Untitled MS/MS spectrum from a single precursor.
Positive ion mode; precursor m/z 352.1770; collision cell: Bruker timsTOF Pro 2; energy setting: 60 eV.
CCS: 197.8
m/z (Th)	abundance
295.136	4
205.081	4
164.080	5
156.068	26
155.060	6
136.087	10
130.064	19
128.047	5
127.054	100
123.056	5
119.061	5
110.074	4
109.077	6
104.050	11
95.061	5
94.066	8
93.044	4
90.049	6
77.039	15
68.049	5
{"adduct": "[M+H]+", "formula": "C19H21N5O2", "smiles": "COCCn1nc(C)c(NC(=O)c2cnnc(-c3ccccc3)c2)c1C", "name": "N-[1-(2-methoxyethyl)-3,5-dimethyl-1H-pyrazol-4-yl]-6-phenylpyridazine-4-carboxamide"}
